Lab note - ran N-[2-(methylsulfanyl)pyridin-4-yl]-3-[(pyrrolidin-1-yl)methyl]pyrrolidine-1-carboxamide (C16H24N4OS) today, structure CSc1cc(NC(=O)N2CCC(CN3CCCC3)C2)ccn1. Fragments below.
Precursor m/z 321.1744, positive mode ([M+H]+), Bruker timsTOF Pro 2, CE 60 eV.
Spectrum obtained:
(81.0443 | 6) C4H5N2+ / (84.0812 | 100) C5H10N+ / (91.0302 | 8) C5H3N2+ / (91.0547 | 4) C7H7+ / (103.0543 | 7) / (105.0704 | 3) C8H9+ / (108.0327 | 6) / (117.0580 | 6) / (119.0246 | 15) C6H3N2O+ / (120.0817 | 13) C8H10N+ /
(152.0045 | 36) C6H4N2OS+ / (167.0283 | 27) C7H7N2OS+
Collision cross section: 179.0
